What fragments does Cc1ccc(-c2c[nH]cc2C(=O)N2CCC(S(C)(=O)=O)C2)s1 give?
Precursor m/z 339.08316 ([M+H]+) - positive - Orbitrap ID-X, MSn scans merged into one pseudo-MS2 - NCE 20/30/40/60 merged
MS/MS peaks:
strong (>30%): 190.03206 [C10H8NOS+]
medium (5-30%): 91.05415 102.04633 117.05724 118.06504 129.05721 135.02622 147.01368 [C8H5NS+] 162.03713 [C9H8NS+]
weak (<5%): 65.03851 128.04941 130.06505 134.01841 146.05994 [C9H8NO+] 157.05211
